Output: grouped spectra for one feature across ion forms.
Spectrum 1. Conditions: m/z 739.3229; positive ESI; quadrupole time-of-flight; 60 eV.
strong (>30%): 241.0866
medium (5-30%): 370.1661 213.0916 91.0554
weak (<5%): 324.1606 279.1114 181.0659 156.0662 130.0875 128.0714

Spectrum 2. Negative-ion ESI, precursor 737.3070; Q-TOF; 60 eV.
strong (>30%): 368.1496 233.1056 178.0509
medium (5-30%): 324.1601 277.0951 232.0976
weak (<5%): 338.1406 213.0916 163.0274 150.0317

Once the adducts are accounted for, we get 369.1578 from 739.3229 as [2M+H]+; 369.1571 from 737.3070 as [2M-H]-.
What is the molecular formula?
C21H23NO5
Annotated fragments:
from the [2M+H]+ precursor, 370.1661 C21H24NO5+; 324.1606 C20H22NO3+; 241.0866 C15H13O3+; 213.0916 C14H13O2+; 91.0554 C7H7+
Predicted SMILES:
COc1cc(C(=O)N2CCC(C)(C(=O)O)C2)ccc1OCc1ccccc1
